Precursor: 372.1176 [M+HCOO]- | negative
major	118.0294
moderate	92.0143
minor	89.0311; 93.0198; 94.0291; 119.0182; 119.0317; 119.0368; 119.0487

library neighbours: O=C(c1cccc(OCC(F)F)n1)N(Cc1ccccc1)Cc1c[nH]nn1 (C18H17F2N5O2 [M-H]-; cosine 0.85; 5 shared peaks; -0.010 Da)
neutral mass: 327.1195
candidate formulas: C15H16F3N3O2 (-0.2 ppm), C8H13F4N9O (+4.5 ppm), C9H21N5O6S (-5.7 ppm); 50 CHNOPSFCl formulas within 10 ppm
formula: C15H16F3N3O2
fragments: 118.0294 C7H4NO-, 92.0143 C5H2NO-
name: (3S,4S)-1-[2-(3-cyanophenoxy)ethyl]-4-(trifluoromethyl)pyrrolidine-3-carboxamide
smiles: N#Cc1cccc(OCCN2CC(C(N)=O)C(C(F)(F)F)C2)c1
instrument: Bruker timsTOF Pro 2
collision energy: 60 eV
ccs: 181.3
